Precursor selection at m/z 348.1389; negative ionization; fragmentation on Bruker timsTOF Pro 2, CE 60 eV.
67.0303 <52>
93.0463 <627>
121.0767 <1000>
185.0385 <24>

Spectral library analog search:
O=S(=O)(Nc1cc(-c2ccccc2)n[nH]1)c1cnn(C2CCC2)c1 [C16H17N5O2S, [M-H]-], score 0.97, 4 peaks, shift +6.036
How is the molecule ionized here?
[M-H]-
Mass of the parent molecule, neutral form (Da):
349.1460
Formula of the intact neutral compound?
C17H23N3O3S
Annotation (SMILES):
CC(C)(C)c1cccc(NS(=O)(=O)c2cnn(C3CCC3)c2)c1O
